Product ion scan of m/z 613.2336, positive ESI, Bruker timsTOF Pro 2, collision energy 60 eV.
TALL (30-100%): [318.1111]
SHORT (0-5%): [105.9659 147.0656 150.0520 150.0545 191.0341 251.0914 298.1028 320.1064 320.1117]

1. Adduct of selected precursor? [2M+Na]+
2. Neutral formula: C15H18FNO4
3. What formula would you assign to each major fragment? 318.1111 C15H18FNNaO4+
4. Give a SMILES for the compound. Cc1ccc(F)c(OCC(=O)N2CCC(C(=O)O)CC2)c1
